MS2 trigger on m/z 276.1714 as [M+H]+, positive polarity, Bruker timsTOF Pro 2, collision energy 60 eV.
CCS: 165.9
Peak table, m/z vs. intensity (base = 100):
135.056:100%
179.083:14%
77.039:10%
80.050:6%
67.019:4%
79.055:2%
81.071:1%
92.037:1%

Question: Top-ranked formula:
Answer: C15H21N3O2
Question: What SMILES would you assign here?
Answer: CC1Cc2c(C(=O)N3CC=C(C)CC3)n[nH]c2C(C)O1
